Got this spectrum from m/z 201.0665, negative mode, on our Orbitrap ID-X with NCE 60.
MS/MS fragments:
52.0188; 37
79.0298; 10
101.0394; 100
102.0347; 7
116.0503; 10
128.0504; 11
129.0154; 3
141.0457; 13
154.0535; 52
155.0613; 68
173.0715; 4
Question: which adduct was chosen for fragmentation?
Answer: [M-H]-
Question: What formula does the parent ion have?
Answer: C11H9N2O2-
Question: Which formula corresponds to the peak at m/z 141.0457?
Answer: C9H5N2-
Question: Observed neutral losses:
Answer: CO (carbon monoxide) to 173.0715, CH2O2 (formic acid (or H2O + CO)) to 155.0613, C2H4O2 (acetic acid) to 141.0457
Question: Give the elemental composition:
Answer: C11H10N2O2
Question: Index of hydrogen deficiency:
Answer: 8
Question: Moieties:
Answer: carboxylic acid; benzene ring; pyrazole
Question: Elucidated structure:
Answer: O=C(O)Cn1ccc(-c2ccccc2)n1
